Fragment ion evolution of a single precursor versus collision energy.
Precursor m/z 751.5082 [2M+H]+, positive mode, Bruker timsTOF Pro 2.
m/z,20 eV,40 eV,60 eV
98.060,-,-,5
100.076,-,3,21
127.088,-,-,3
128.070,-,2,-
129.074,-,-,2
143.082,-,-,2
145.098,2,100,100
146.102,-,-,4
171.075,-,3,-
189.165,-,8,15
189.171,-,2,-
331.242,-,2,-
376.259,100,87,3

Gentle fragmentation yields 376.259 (C21H34N3O3+) as the main ion, while stronger fragmentation makes 145.098 (C6H13N2O2+) the main ion.
Identify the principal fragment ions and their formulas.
376.259 C21H34N3O3+, 189.165 C14H21+, 145.098 C6H13N2O2+, 100.076 C5H10NO+
Identify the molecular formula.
C21H33N3O3
Identify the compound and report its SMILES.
Cc1cc(C(C)(C)C)cc(C)c1CCNC(=O)N1CCC(O)(C(N)=O)CC1
Compound:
N1-[2-(4-tert-butyl-2,6-dimethylphenyl)ethyl]-4-hydroxypiperidine-1,4-dicarboxamide
